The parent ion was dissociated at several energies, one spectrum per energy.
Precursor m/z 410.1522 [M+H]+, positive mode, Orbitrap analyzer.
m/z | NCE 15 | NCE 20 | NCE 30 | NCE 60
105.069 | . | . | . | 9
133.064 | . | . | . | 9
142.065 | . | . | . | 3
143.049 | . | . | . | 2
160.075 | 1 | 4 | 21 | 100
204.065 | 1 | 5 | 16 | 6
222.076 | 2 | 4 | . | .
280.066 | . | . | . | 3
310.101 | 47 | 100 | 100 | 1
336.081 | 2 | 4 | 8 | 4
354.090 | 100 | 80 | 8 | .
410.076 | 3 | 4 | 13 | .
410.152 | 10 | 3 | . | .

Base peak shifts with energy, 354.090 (C18H16N3O3S+) first, then 160.075 (C10H10NO+) at the top of the ramp.
FORMULA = C22H23N3O3S
SMILES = CC(C)(C)OC(=O)N1CCc2cccc(C(=O)Nc3nc4ccccc4s3)c2C1
